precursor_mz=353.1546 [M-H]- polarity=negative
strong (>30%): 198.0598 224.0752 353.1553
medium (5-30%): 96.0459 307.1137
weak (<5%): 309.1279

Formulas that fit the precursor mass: C17H26N2O4S (+1.5 ppm), C20H23ClN4 (+2.1 ppm), C15H28FO6P (+3.2 ppm), C23H21F3 (+6.6 ppm); 61 CHNOPSFCl formulas within 10 ppm. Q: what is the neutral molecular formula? C17H26N2O4S. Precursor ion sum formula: C17H25N2O4S-. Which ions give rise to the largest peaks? 309.1279 C15H21N2O3S-; 307.1137 C15H19N2O3S-; 224.0752 C11H14NO2S-; 198.0598 C9H12NO2S-; 96.0459 C5H6NO-. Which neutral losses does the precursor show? C2H6O (ethanol) to 307.1137. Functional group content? amide; sulfonamide; benzene ring. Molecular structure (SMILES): CCOC1CC1NC(=O)CCNS(=O)(=O)c1c(C)cc(C)cc1C. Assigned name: N-(2-ethoxycyclopropyl)-3-(2,4,6-trimethylbenzenesulfonamido)propanamide. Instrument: Bruker timsTOF Pro 2. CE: 20 eV. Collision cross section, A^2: 188.4.
